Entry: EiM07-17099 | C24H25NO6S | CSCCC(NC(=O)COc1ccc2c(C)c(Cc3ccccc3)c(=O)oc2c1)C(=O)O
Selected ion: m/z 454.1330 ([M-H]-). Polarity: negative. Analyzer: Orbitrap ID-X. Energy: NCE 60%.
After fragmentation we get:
46.9956 = 2, 108.0208 = 2, 147.0442 = 3, 221.0961 = 6, 223.0754 = 9, 237.0909 = 6, 265.0859 = 100
